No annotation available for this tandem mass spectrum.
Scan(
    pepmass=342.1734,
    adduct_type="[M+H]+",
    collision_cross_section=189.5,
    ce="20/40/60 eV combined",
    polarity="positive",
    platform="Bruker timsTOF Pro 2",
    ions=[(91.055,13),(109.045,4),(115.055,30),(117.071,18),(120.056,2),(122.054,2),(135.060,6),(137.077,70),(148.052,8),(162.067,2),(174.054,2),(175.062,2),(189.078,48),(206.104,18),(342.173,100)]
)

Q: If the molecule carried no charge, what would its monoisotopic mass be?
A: 341.1652
Q: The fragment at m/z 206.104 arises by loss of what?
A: C9H9F
Q: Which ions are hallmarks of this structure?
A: 109.045 = fluorobenzyl
Q: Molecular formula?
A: C18H20FN5O
Q: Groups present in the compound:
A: amide; benzene ring; pyrazole; aryl fluoride
Q: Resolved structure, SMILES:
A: Cc1cc(F)ccc1C(C)NC(=O)c1cn(C)nc1-c1cnn(C)c1
Q: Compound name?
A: N-[(1S)-1-(4-fluoro-2-methylphenyl)ethyl]-1,1'-dimethyl-1H,1'H-[3,4'-bipyrazole]-4-carboxamide
